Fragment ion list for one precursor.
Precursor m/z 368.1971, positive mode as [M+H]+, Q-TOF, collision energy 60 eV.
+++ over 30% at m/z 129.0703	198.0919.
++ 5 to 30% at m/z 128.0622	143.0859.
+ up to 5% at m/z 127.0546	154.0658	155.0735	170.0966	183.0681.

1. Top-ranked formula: C21H25N3O3
2. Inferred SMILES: Cc1cccc(-c2ccc(C(=O)NC3C(=O)NCC34CCOCC4)n2C)c1
